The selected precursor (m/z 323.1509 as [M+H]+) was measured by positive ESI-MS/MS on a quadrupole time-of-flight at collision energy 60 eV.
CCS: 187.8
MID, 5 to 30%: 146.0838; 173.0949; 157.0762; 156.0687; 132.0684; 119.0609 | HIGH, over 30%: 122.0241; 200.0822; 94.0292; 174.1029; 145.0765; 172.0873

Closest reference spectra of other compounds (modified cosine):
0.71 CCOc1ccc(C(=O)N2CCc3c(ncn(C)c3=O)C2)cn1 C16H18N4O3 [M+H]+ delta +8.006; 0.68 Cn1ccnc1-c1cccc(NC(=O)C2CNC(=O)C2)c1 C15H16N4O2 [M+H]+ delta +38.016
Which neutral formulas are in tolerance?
C15H27FO2S2 (-0.1 ppm), C10H20ClFN8O (+1.1 ppm), C18H18N4O2 (+2.0 ppm), C17H22O6 (+6.2 ppm), C15H28ClO3P (-8.8 ppm); 39 CHNOPSFCl formulas within 10 ppm
Provide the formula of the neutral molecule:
C18H18N4O2
2D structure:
c1(NC(=O)c2ccc(OCC)nc2)cccc(-c2nccn2C)c1
Proposed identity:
6-ethoxy-N-[3-(1-methyl-1H-imidazol-2-yl)phenyl]pyridine-3-carboxamide
